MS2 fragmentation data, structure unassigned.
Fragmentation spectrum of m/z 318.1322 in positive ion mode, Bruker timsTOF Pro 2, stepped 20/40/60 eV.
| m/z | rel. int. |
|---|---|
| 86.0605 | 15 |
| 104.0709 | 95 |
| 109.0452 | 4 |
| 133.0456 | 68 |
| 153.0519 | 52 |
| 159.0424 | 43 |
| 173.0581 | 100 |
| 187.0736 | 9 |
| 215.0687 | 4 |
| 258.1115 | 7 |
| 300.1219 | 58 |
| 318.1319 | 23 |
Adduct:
[M+H]+
Monoisotopic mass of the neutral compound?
317.1239
Label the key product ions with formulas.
300.1219 C15H17F3NO2+, 173.0581 C9H8F3+, 104.0709 C4H10NO2+
Formula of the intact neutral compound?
C15H18F3NO3
Unsaturation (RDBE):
6
Resolved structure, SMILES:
CC(CC(=O)N(C)CCC(=O)O)c1cccc(C(F)(F)F)c1
